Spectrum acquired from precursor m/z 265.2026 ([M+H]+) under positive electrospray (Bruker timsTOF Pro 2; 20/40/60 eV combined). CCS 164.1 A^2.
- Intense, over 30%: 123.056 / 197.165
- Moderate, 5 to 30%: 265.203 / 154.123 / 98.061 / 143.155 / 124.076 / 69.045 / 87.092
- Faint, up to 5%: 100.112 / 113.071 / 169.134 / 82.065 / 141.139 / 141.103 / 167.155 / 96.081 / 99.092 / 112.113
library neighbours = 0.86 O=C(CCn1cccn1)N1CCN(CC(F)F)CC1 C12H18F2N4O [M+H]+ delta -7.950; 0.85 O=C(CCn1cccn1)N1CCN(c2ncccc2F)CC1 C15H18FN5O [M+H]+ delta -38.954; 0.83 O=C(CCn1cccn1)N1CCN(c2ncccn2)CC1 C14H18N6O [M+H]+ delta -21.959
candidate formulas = C14H24N4O (+1.2 ppm), C12H29N2O2P (-5.1 ppm), C13H29ClN2O (-5.7 ppm), C13H28O5 (+6.2 ppm), C7H21FN10 (+7.0 ppm); 6 CHNOPSFCl formulas within 10 ppm
formula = C14H24N4O
smiles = C1CN(CC(C)C)CCN1C(=O)CCn1cccn1
